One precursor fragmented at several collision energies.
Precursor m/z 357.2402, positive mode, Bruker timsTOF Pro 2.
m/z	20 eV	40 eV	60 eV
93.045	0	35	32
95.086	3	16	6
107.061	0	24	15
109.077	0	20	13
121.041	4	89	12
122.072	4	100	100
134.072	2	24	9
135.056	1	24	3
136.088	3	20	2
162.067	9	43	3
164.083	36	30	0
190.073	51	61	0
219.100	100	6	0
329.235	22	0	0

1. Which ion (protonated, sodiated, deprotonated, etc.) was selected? [M+H]+
2. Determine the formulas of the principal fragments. 219.100 C9H11N6O+; 190.073 C8H8N5O+; 164.083 C8H10N3O+; 162.067 C8H8N3O+; 95.086 C7H11+
3. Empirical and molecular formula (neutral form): C19H28N6O
4. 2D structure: Cc1c(C(=O)N2CC3(CCCCC3)C2C(C)C)nnn1-c1ccn(C)n1
5. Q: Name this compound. 2-[5-methyl-1-(1-methyl-1H-pyrazol-3-yl)-1H-1,2,3-triazole-4-carbonyl]-1-(propan-2-yl)-2-azaspiro[3.5]nonane
